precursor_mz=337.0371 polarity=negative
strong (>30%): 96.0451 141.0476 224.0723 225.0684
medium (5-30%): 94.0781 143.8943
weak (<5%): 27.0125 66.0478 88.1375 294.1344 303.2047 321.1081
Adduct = [M-H]-
Formula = C13H11ClF4N2O2
Precursor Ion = C13H10ClF4N2O2-
Fragments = 96.0451 C5H6NO-, 27.0125 CHN-
Smiles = C(N)(=O)C1CN(C(=O)c2ccc(Cl)c(F)c2)CC1C(F)(F)F
Instrument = Bruker timsTOF Pro 2
Collision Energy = 40 eV
Ccs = 175.6
